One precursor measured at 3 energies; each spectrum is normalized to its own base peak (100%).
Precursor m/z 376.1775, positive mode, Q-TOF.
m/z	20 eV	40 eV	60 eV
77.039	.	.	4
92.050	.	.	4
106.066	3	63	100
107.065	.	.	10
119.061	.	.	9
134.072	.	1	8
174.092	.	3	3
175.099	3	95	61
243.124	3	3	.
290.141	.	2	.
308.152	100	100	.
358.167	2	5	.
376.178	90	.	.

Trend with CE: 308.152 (C17H18N5O+) dominant early, 106.066 (C7H8N+) dominant late.
1. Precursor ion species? [M+H]+
2. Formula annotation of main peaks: 308.152 C17H18N5O+, 175.099 C9H11N4+, 106.066 C7H8N+
3. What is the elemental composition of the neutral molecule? C21H21N5O2
4. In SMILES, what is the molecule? Cc1nc(-c2cccc(NC(=O)Cc3ccc(NC(=O)C4CC4)cc3)c2)n[nH]1
